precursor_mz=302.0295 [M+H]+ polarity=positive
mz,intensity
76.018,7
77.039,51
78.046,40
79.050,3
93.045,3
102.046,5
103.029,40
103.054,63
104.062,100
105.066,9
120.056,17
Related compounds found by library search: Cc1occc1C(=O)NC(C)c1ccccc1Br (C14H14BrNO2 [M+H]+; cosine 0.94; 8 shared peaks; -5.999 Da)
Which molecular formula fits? C14H12BrN3
Determine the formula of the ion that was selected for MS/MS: C14H13BrN3+
Give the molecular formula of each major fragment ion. 104.062 C8H8+; 103.054 C8H7+; 103.029 C6H3N2+; 78.046 C6H6+; 77.039 C6H5+
What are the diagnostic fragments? 77.039 = phenyl
Any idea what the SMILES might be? CC(Nc1ccc(C#N)cn1)c1ccccc1Br
What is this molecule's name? 6-{[1-(2-bromophenyl)ethyl]amino}pyridine-3-carbonitrile
MS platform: Bruker timsTOF Pro 2
Which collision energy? 60 eV
Collision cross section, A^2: 160.1
